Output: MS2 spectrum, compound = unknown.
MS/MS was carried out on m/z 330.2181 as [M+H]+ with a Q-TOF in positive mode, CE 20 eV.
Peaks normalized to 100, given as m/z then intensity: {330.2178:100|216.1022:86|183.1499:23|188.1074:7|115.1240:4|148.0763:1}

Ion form [M+H]+; neutral M computed as 330.2181 - 1.0073 = 329.2108.
Considering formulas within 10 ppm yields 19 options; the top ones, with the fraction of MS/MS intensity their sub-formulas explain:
C19H27N3O2 +1.5 ppm, 100%
C14H28ClN7 +4.1 ppm, 81%
C12H24FN9O +6.2 ppm, 94%
Fragment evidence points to C19H27N3O2; deviation +1.5 ppm, 8 rings plus double bonds.
Consistent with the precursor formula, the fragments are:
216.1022 C13H14NO2+, loss of C6H14N2
188.1074 C12H14NO+, loss of C7H14N2O
183.1499 C10H19N2O+, loss of C9H9NO
115.1240 C6H15N2+, loss of C13H13NO2
Likely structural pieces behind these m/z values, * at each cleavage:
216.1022 *C(=O)CCCN1C(=O)CCc2ccccc21
188.1074 *CCCN1C(=O)CCc2ccccc21
183.1499 *CCCC(=O)N1CC(C)NC(C)C1
115.1240 *N1CC(C)NC(C)C1
The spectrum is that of 1-[4-(3,5-dimethylpiperazin-1-yl)-4-oxobutyl]-1,2,3,4-tetrahydroquinolin-2-one, C19H27N3O2, SMILES CC1CN(C(=O)CCCN2C(=O)CCc3ccccc32)CC(C)N1.
